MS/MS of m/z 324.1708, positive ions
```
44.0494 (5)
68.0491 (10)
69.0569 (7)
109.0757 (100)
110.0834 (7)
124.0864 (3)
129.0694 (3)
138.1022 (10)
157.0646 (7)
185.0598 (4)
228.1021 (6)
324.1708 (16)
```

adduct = [M+H]+
candidate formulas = C10H23FN7O2P (+0.1 ppm), C19H21N3O2 (+0.5 ppm), C11H22F5N3O2 (+0.9 ppm), C14H24F3N3S (-2.4 ppm), C13H27Cl2N5 (-2.6 ppm); 14 CHNOPSFCl formulas within 5 ppm
formula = C19H21N3O2
fragments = 138.1022 C7H12N3+; 109.0757 C6H9N2+; 68.0491 C4H6N+
smiles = Cc1nn(C)cc1CN(C)C(=O)COc1ccc2ccccc2c1
instrument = Orbitrap ID-X
collision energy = merged NCE 20/30/60
